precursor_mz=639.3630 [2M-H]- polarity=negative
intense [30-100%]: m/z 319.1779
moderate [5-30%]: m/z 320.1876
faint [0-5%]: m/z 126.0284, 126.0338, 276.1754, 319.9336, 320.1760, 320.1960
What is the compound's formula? C16H24N4O3
Which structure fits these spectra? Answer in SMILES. Nc1c(C(=O)NC(C2CCCC2)C2CCCC2)[nH]c(=O)[nH]c1=O
Which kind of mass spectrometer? Bruker timsTOF Pro 2
Energy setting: 40 eV
Collision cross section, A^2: 247.8
